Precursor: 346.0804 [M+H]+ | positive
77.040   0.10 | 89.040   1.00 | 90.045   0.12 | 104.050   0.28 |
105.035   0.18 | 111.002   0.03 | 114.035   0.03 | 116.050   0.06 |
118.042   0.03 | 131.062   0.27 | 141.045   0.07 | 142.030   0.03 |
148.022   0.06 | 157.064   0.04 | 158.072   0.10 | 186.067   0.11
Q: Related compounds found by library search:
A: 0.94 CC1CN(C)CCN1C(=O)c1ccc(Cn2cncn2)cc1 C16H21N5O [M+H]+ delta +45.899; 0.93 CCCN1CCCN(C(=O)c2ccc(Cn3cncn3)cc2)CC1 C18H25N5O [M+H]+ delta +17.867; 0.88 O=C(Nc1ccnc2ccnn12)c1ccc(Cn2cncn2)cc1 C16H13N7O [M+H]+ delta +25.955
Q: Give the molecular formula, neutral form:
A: C15H15N5OS2
Q: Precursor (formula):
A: C15H16N5OS2+
Q: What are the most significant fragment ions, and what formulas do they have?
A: 105.035 C7H5O+, 104.050 C7H6N+, 89.040 C7H5+
Q: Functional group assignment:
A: amide; thioether; benzene ring; thiazole
Q: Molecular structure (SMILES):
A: CSc1sc(NC(=O)c2ccc(Cn3cncn3)cc2)nc1C
Q: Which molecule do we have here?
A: N-[4-methyl-5-(methylsulfanyl)-1,3-thiazol-2-yl]-4-[(1H-1,2,4-triazol-1-yl)methyl]benzamide
Q: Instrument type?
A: Bruker timsTOF Pro 2
Q: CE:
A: 60 eV
